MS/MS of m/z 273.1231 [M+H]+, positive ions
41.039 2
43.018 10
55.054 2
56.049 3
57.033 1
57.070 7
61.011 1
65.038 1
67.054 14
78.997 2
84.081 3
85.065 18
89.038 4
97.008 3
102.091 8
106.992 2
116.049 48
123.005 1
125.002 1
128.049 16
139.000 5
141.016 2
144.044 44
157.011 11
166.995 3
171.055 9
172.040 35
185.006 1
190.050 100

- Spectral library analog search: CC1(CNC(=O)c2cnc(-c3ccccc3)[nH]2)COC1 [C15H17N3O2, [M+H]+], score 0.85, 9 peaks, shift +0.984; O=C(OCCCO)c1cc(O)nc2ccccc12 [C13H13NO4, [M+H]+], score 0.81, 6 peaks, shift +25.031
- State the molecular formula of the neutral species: C15H16N2O3
- Best-matching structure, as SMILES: O=C(NCC1CCCO1)c1c[nH]c2ccccc2c1=O
- Instrument: Orbitrap ID-X
- Collision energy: 60% (normalized)
